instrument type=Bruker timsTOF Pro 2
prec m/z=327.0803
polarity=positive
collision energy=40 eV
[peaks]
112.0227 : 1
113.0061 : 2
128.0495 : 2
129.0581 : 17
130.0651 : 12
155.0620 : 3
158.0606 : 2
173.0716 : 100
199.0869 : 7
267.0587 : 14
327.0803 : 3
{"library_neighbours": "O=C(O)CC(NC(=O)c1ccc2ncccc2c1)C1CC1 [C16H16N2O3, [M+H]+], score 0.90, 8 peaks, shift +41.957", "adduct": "[M+H]+", "formula": "C17H14N2O3S", "neutral_losses": "C2H4O2 (acetic acid) to 267.0587", "smiles": "O=C(O)CC(NC(=O)c1ccc2ncccc2c1)c1cccs1"}
